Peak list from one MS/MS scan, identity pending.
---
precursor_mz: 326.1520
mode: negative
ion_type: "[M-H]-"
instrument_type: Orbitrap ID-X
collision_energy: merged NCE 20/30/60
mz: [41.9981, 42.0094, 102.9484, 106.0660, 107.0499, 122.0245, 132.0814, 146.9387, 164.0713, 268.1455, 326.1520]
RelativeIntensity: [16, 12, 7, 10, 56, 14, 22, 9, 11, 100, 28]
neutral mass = 327.1583
diagnostic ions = 41.9981 = cyanate
formula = C18H21N3O3
rdbe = 10
smiles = Cc1ccc(OCC(=O)NCCCNC(=O)c2cccnc2)cc1
